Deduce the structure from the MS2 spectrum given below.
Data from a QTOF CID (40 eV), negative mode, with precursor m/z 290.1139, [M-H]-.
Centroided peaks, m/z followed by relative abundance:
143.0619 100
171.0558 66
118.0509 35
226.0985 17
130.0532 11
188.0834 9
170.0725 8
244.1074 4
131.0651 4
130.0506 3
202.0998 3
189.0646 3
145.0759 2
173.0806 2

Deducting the [M-H]- adduct from the precursor gives 290.1139 + 1.0073 = 291.1212 Da.
Neutral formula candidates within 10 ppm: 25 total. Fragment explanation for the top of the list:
C8H18N7O3P +1.0 ppm, 99%
C14H17N3O4 -2.5 ppm, 99%
C12H22NO5P -8.2 ppm, 94%
C13H22ClNO4 -8.8 ppm, 93%
Coverage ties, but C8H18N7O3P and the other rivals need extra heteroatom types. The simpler C14H17N3O4 is right (-2.5 ppm; RDBE 8).
How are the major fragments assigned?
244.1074 C13H14N3O2-, loss of formic acid (or H2O + CO) (CH2O2)
226.0985 C13H12N3O-, loss of CH4O3
188.0834 C10H10N3O-, loss of C4H6O3
171.0558 C10H7N2O-, loss of C4H9NO3
170.0725 C10H8N3-, loss of C4H8O4
143.0619 C9H7N2-, loss of C5H9NO4
130.0532 C8H6N2-, loss of C6H10NO4
130.0506 C5H8NO3-, loss of C9H8N2O
118.0509 C4H8NO3-, loss of C10H8N2O
Give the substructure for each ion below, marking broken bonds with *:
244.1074 *C(C)(O)CNC(=O)CCc1nc2ccccc2[nH]1
226.0985 *C(*)(C)CNC(=O)CCc1nc2ccccc2[nH]1
188.0834 *NC(=O)CCc1nc2ccccc2[nH]1
171.0558 *C(=O)CCc1nc2ccccc2[nH]1
Compound: 3-[3-(1H-1,3-benzodiazol-2-yl)propanamido]-2-hydroxy-2-methylpropanoic acid. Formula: C14H17N3O4. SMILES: CC(O)(CNC(=O)CCc1nc2ccccc2[nH]1)C(=O)O.
